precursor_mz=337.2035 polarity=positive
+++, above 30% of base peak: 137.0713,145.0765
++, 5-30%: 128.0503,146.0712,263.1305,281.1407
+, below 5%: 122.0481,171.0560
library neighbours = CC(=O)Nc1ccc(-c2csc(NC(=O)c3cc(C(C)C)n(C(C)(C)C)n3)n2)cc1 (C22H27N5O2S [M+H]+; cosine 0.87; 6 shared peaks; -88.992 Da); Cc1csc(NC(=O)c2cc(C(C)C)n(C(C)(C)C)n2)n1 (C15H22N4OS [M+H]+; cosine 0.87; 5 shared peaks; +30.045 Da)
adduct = [M+H]+
candidate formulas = C17H25FN4O2 (+0.2 ppm), C18H29N2O2P (-1.3 ppm), C20H24N4O (+3.6 ppm); 24 CHNOPSFCl formulas within 10 ppm
formula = C20H24N4O
fragments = 281.1407 C16H17N4O+, 263.1305 C16H15N4+, 145.0765 C9H9N2+, 137.0713 C7H9N2O+, 128.0503 C9H6N+
smiles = CC(C)c1cc(C(=O)Nc2ccc3ccccc3n2)nn1C(C)(C)C
instrument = Bruker timsTOF Pro 2
collision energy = 40 eV
ccs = 187.5
